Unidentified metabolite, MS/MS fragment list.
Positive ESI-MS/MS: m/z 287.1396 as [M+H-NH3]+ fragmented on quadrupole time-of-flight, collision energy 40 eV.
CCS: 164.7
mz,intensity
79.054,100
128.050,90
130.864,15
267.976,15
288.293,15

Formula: C16H21N3O3
Smiles: C(N)(=O)NC(Cc1ccccc1)C(=O)NC1CC2CCC1O2
